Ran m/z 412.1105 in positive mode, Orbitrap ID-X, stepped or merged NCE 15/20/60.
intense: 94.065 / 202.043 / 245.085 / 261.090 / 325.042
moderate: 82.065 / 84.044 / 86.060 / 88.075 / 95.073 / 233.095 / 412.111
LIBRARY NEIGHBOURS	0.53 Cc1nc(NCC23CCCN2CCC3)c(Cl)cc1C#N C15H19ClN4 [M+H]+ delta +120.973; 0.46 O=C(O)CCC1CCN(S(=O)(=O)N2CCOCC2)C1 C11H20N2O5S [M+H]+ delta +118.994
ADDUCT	[M+H]+
FORMULA	C16H21N5O4S2
FRAGMENTS	325.042 C12H13N4O3S2+; 261.090 C10H17N2O4S+; 245.085 C12H13N4S+; 202.043 C10H8N3S+; 94.065 C6H8N+
NEUTRAL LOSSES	C4H9NO (morpholine) to 325.042
NAME	N-(2,1,3-BENZOTHIADIAZOL-4-YL)-1-(MORPHOLINE-4-SULFONYL)PIPERIDINE-4-CARBOXAMIDE
SMILES	O=C(Nc1cccc2nsnc12)C1CCN(S(=O)(=O)N2CCOCC2)CC1
